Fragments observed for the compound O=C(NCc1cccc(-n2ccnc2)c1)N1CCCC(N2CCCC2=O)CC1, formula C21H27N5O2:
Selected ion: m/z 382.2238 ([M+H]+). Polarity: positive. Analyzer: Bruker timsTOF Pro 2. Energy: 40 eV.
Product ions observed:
m/z 81.0702 | height 0.04; m/z 86.0602 | height 0.07; m/z 96.0446 | height 0.23; m/z 98.0967 | height 0.09; m/z 124.0766 | height 0.08; m/z 138.0920 | height 0.10; m/z 157.0766 | height 0.03; m/z 164.0717 | height 0.03; m/z 166.1231 | height 0.05; m/z 181.0980 | height 0.26; m/z 183.1497 | height 0.09; m/z 200.0830 | height 0.29; m/z 209.1291 | height 1.00; m/z 382.2219 | height 0.05.
